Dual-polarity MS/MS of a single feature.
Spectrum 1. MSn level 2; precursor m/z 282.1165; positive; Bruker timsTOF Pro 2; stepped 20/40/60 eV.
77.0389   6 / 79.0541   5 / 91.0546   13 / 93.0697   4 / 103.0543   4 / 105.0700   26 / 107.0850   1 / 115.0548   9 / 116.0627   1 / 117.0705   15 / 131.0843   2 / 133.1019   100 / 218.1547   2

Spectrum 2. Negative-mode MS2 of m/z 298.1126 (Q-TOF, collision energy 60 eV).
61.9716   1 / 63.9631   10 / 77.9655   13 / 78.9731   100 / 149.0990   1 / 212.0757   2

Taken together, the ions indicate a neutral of 299.1198 from 282.1165 as [M+H-H2O]+, 299.1199 from 298.1126 as [M-H]-.
1. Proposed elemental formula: C14H21NO4S
2. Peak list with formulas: from the [M-H]- precursor, 78.9731 HNO2S-, 77.9655 NO2S-, 63.9631 O2S-
3. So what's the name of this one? 4-(2,3,5,6-tetramethylbenzenesulfonamido)butanoic acid
4. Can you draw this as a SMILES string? Cc1cc(C)c(C)c(S(=O)(=O)NCCCC(=O)O)c1C
